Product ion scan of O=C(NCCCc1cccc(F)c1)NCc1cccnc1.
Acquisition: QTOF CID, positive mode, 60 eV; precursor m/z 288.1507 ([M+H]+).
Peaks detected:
80.0495 (0.09) | 92.0495 (0.15) | 93.0574 (1.00) | 107.0608 (0.05) | 109.0448 (0.05) | 135.0557 (0.44)
